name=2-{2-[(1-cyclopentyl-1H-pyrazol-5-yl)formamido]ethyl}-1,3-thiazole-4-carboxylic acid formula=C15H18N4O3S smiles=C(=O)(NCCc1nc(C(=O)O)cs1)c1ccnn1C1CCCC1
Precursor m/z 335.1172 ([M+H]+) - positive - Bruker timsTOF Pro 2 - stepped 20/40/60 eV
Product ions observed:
above 30% of base peak: 138.0015; 156.0122; 267.0553 | 5-30%: 95.0246; 110.0063; 112.0222; 112.0510; 249.0447
